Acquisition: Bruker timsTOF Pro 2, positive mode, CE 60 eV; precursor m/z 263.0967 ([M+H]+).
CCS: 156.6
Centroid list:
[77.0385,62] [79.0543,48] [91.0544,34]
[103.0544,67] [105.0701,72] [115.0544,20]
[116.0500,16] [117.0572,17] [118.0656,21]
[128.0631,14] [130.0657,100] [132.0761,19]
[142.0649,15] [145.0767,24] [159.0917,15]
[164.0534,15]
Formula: C12H14N4OS
Smiles: Cc1ccc(-n2cnnc2SCC(N)=O)c(C)c1
